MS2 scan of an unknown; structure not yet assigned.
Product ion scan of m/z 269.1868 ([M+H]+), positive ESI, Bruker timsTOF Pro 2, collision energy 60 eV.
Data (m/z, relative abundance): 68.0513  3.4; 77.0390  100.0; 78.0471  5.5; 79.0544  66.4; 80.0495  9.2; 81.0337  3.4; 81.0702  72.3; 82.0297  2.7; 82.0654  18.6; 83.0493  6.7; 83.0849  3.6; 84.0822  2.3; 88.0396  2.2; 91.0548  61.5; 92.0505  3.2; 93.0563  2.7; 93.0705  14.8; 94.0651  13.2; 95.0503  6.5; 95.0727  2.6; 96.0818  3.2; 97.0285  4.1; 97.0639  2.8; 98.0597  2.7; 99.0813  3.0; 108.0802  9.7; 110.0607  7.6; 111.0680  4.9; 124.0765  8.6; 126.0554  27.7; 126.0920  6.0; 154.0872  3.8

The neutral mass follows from [M+H]+ as 269.1868 - 1.0073 = 268.1795 Da.
Formula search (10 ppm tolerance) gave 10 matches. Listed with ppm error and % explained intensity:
C14H24N2O3 +3.1 ppm, 95%
C12H21FN6 -6.2 ppm, 79%
C9H25ClN6O +6.3 ppm, 7%
C7H21FN8O2 +8.8 ppm, 6%
Second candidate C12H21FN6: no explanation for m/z 126.0554. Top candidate C14H24N2O3: C6H8NO2+.
Fragment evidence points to C14H24N2O3; deviation +3.1 ppm, 4 rings plus double bonds.
Observed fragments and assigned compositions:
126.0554 C6H8NO2+, loss of C8H17NO
108.0802 C7H10N+, loss of C7H15NO3
94.0651 C6H8N+, loss of C8H17NO3
93.0705 C7H9+, loss of C7H16N2O3
91.0548 C7H7+, loss of C7H18N2O3
82.0654 C5H8N+, loss of C9H17NO3
81.0702 C6H9+, loss of C8H16N2O3
79.0544 C6H7+, loss of C8H18N2O3
77.0390 C6H5+, loss of C8H20N2O3
Parts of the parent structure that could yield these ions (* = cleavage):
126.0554 *OCC1CCN(C(*)=O)C1
82.0654 *CC1CCN(*)C1
Final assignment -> 7-[3-(methoxymethyl)pyrrolidine-1-carbonyl]-2-oxa-7-azaspiro[4.4]nonane, C14H24N2O3, COCC1CCN(C(=O)N2CCC3(CCOC3)C2)C1
